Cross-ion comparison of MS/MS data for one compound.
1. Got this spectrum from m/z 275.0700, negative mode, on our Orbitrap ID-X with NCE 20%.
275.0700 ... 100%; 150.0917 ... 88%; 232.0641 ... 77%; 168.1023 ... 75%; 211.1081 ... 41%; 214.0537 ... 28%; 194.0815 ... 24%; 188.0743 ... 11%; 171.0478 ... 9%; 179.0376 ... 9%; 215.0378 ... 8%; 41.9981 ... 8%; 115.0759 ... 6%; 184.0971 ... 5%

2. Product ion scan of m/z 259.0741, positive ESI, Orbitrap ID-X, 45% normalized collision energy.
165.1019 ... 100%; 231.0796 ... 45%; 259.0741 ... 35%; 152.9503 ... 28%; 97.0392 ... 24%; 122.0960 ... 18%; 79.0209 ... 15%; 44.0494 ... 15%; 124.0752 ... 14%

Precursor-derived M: 276.0773 from 275.0700 as [M-H]-; 276.0774 from 259.0741 as [M+H-H2O]+.
Q: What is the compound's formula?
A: C10H16N2O5S
Q: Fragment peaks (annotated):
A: from the [M-H]- precursor, 232.0641 C9H14NO4S-, 214.0537 C9H12NO3S-, 211.1081 C10H15N2O3-, 168.1023 C9H14NO2-, 150.0917 C9H12NO-
Q: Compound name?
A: Biotin sulfone
Q: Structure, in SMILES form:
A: C(CCC(=O)O)CC1C2NC(=O)NC2CS1(=O)=O
